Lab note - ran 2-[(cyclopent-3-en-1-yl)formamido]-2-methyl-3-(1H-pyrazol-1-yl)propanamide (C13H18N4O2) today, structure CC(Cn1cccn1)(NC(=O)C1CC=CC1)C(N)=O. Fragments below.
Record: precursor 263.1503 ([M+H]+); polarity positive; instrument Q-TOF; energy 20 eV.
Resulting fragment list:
[
67.055:4
95.051:6
124.087:100
150.091:15
169.110:6
195.113:23
218.129:79
245.140:3
246.125:40
]
